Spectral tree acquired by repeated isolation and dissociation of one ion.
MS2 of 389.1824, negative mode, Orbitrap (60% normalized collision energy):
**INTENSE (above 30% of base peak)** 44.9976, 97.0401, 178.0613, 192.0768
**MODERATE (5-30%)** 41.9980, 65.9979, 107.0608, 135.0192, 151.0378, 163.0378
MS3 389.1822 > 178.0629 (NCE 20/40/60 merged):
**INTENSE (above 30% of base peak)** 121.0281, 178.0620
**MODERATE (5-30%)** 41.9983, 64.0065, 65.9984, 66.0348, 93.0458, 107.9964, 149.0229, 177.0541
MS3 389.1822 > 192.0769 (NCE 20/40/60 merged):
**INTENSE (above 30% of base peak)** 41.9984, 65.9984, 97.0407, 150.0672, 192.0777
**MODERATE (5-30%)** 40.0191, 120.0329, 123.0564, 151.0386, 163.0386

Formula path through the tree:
C19H25N4O5- -(C11H17NO3)-> C8H8N3O2-
C19H25N4O5- -(C10H15NO3)-> C9H10N3O2-
What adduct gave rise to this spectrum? [M+HCOO]-. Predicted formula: C18H24N4O3. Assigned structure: CCc1noc2nc(C)n(CC(=O)NCCC3=CCCCC3)c(=O)c12.
